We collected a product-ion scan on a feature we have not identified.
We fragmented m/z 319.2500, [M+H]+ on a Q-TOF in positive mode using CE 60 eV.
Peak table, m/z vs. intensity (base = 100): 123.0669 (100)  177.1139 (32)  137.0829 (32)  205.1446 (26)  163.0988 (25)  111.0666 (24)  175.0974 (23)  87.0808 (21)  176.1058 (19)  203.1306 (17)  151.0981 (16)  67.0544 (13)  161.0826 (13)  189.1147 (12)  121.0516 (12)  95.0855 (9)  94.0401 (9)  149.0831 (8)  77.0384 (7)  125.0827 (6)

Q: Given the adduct [M+H]+, what is the neutral mass? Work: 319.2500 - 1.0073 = 318.2427 Da.
We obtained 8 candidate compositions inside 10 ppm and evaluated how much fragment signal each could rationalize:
C15H31FN4O2 -1.2 ppm, 35%
C18H30N4O +2.4 ppm, 100%
C16H35N2O2P -2.8 ppm, 89%
C17H35ClN2O -3.4 ppm, 76%
C17H34O5 +6.6 ppm, 59%
On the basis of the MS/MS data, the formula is C18H30N4O (+2.4 ppm; 6 rings and double bonds).
Reading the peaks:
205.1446 C11H17N4+, loss of C7H14O
203.1306 C11H15N4+, loss of C7H16O
177.1139 C9H13N4+, loss of C9H18O
175.0974 C9H11N4+, loss of C9H20O
163.0988 C8H11N4+, loss of C10H20O
137.0829 C6H9N4+, loss of C12H22O
87.0808 C5H11O+, loss of C13H20N4
Here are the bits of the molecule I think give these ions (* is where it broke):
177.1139 *c1nnc(N2CCCC3(CC3)C2)n1*
175.0974 *c1nnc(N2CCCC3(CC3)C2)n1*
87.0808 *CC(CC)OC
Compound: CCC(Cn1c(C2CCC2)nnc1N1CCCC2(CC2)C1)OC; Formula: C18H30N4O
